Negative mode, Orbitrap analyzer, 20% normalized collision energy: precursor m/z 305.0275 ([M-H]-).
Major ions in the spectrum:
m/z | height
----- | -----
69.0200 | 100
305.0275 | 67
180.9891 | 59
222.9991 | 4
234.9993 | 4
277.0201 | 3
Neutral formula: C11H10N6OS2
Annotated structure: C(CC(=O)Nc1nc(-c2cccs2)cs1)n1cnnn1
